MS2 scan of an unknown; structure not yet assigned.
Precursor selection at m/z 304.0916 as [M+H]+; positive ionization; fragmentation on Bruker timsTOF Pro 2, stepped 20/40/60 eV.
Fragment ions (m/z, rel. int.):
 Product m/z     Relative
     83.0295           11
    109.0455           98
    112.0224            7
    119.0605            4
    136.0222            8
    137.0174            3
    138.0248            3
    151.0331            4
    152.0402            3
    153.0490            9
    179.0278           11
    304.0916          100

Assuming [M+H]+, subtracting the adduct gives 304.0916 - 1.0073 = 303.0843 Da for the neutral.
Mass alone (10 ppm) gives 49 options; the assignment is C15H14FN3OS, error +0.5 ppm, RDBE 10.
Annotated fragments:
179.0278 C8H7N2OS+, loss of C7H8FN
109.0455 C7H6F+, loss of C8H9N3OS; fluorobenzyl
Pretty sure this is N-[(4-fluorophenyl)methyl]-1,3-dimethyl-1H-thieno[2,3-c]pyrazole-5-carboxamide, C15H14FN3OS, SMILES Cc1nn(C)c2sc(C(=O)NCc3ccc(F)cc3)cc12.
